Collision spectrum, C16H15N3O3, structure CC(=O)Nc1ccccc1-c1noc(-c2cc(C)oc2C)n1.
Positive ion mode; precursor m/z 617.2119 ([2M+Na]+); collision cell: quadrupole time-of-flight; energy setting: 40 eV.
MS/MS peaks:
320.101: 100
183.054: 4
181.063: 6
180.062: 7
162.030: 31
Collision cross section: 234.1
